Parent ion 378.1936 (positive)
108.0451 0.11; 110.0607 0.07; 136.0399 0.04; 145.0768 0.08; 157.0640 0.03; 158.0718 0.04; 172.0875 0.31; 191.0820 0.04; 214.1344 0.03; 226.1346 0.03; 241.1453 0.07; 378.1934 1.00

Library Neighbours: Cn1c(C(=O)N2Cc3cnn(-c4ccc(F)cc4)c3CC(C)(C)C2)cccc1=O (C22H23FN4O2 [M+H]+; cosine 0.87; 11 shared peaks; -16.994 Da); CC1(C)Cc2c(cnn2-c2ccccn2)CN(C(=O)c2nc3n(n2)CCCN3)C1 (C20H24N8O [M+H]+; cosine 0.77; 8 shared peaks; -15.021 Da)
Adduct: [M+H]+
Formula: C21H23N5O2
Precursor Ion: C21H24N5O2+
Smiles: O=C(c1cccc(=O)n1C)N1Cc2cnn(-c3ccccn3)c2CC(C)(C)C1
Instrument: Bruker timsTOF Pro 2
Collision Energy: stepped 20/40/60 eV
Ccs: 192.2
